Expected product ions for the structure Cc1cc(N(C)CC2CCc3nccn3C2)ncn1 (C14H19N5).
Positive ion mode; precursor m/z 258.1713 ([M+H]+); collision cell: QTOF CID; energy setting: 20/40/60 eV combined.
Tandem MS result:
81.0449 7 C4H5N2+
93.0450 4 C5H5N2+
107.0606 3 C6H7N2+
119.0607 9 C7H7N2+
120.0683 7 C7H8N2+
121.0760 6 C7H9N2+
124.0872 7 C6H10N3+
133.0764 5 C8H9N2+
135.0924 39 C8H11N2+
136.0879 30 C7H10N3+
176.1188 7 C10H14N3+
258.1721 100 C14H20N5+
